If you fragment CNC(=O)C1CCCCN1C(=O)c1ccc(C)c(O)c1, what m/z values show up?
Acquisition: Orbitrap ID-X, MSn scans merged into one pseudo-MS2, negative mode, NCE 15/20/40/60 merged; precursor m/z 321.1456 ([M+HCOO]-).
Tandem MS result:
106.0422|8 [C7H6O-];
107.0500|14 [C7H7O-];
132.0451|9 [C8H6NO-];
164.0712|9 [C9H10NO2-];
167.0822|11 [C8H11N2O2-];
218.1180|9 [C13H16NO2-];
244.0971|15 [C14H14NO3-];
275.1390|100 [C15H19N2O3-]
